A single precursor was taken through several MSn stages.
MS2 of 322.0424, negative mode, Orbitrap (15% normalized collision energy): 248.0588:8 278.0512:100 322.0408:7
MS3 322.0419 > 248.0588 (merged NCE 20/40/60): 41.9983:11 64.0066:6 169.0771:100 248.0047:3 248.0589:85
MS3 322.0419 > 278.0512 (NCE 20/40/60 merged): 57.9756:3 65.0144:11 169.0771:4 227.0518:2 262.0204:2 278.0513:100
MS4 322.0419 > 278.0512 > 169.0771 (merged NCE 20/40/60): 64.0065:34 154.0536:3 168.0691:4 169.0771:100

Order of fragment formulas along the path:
C14H13ClN3O2S- -(CO2)-> C13H13ClN3S-
1. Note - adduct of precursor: [M-H]-
2. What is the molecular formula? C14H14ClN3O2S
3. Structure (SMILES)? Cc1cccc(Nc2cc(Cl)nc(SCC(=O)O)n2)c1C
4. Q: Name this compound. Pirinixic acid
